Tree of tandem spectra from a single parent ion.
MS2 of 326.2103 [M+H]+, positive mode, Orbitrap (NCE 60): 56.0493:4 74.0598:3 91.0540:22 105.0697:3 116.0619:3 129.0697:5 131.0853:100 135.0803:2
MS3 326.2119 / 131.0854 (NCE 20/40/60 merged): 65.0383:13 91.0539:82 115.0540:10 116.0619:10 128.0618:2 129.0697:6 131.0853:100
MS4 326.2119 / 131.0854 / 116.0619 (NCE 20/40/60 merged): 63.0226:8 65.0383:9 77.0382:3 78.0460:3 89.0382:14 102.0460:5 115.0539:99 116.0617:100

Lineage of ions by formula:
C21H28NO2+, minus C11H17NO2 gives C10H11+, minus CH3 gives C9H8+
{"formula": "C21H27NO2", "class": "Tetralins", "smiles": "CCc1ccccc1OCC(O)CNC1CCCc2ccccc21"}
